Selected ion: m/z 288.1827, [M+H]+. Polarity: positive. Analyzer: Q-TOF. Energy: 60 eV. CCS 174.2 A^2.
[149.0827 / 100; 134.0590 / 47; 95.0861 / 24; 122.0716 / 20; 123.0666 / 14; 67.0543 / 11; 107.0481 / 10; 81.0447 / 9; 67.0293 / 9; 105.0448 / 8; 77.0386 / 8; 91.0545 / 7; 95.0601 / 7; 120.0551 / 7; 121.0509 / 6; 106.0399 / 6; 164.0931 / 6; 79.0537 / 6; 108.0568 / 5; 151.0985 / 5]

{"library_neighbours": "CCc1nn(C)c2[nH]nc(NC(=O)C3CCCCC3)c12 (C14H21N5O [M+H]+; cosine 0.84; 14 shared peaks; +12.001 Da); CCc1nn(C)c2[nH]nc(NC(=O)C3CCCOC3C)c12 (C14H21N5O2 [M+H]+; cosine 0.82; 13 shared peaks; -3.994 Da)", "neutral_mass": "287.1746", "formula": "C15H21N5O", "fragments": "149.0827 C7H9N4+, 123.0666 C5H7N4+, 120.0551 C6H6N3+, 107.0481 C7H7O+, 95.0861 C7H11+, 91.0545 C7H7+, 77.0386 C6H5+, 67.0543 C5H7+", "smiles": "CCc1nn(C)c2[nH]nc(NC(=O)C3CC4CCC3C4)c12"}
